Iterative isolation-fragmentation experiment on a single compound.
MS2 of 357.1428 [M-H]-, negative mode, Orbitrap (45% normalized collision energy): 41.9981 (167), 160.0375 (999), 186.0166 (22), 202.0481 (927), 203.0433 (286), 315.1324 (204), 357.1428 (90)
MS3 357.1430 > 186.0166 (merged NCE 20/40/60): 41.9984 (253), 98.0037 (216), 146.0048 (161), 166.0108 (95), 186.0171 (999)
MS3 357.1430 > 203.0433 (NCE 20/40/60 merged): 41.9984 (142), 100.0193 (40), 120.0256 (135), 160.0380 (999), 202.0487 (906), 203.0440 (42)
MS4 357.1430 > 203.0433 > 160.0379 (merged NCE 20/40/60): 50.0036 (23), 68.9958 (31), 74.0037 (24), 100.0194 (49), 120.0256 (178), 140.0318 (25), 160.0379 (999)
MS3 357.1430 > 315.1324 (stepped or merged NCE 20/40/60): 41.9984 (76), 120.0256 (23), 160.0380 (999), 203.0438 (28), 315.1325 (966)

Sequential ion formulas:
C17H20F3N2O3- -(C9H14O2)-> C8H6F3N2O- -(CHNO)-> C7H5F3N-
C17H20F3N2O3- -(C2H2O)-> C15H18F3N2O2-
Empirical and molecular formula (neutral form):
C17H21F3N2O3
Top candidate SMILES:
CC(=O)Nc1cc(C(=O)NC2CCC(CO)CC2)cc(C(F)(F)F)c1
